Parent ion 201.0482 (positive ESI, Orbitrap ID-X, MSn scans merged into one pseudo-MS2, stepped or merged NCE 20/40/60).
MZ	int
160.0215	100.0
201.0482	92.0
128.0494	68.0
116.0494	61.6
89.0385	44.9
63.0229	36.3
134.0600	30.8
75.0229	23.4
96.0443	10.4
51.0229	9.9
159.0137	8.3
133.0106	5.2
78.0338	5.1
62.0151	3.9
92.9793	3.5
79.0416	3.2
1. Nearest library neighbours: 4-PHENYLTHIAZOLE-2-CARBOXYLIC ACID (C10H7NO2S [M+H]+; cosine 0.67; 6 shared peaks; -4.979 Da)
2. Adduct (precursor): [M+H]+
3. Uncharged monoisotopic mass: 200.0408
4. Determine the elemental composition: C11H8N2S
5. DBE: 9
6. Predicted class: Organoheterocyclic compounds > Azoles > Thiazoles
7. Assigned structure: Cc1nc(C#Cc2cccnc2)cs1
8. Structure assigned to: MTEP
